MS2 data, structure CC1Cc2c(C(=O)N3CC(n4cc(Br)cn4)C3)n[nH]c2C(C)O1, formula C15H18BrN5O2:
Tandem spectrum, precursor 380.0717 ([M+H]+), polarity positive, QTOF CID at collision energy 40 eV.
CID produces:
{"peaks": [[179.083, 100], [135.056, 41], [202.983, 20], [184.972, 5], [146.956, 4], [201.998, 3], [158.956, 2]]}
Collision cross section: 185.6
